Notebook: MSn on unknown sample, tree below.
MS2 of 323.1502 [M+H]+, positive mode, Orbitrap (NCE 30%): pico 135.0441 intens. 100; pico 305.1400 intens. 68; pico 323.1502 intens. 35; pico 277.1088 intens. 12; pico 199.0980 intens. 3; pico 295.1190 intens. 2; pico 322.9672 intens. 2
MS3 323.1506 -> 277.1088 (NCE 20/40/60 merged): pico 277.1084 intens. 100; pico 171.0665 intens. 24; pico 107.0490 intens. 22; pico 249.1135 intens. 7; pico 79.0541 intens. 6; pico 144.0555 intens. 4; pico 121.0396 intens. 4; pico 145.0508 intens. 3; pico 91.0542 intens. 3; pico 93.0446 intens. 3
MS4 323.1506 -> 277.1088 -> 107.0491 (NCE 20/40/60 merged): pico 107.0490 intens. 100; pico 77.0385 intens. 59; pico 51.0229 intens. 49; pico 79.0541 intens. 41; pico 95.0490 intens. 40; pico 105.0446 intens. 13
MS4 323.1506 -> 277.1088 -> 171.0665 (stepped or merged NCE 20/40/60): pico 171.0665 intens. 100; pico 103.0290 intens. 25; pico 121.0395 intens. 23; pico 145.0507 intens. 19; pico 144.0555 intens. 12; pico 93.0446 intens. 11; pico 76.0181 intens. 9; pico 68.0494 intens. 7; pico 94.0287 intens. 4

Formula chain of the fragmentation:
C18H19N4O2+ -(C2H6O)-> C16H13N4O+ -(C9H6N4)-> C7H7O+
C18H19N4O2+ -(C2H6O)-> C16H13N4O+ -(C7H6O)-> C9H7N4+
Formula: C18H18N4O2
Smiles: O=C(Nc1cccn2nc(C3CCC3)nc12)c1ccccc1OC
Name: N-{2-CYCLOBUTYL-[1,2,4]TRIAZOLO[1,5-A]PYRIDIN-8-YL}-2-METHOXYBENZAMIDE
